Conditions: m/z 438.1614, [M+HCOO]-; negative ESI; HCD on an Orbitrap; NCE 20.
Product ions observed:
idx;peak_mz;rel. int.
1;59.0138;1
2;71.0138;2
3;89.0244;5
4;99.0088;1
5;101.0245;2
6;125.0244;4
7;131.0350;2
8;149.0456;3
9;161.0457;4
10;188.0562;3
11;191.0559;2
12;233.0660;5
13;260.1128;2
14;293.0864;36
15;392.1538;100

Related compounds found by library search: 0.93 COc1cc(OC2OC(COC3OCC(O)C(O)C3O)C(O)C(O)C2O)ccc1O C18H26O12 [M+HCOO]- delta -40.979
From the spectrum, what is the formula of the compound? C16H27NO10
Which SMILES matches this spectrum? CC(C)C(C#N)OC1OC(COC2OCC(O)(CO)C2O)C(O)C(O)C1O
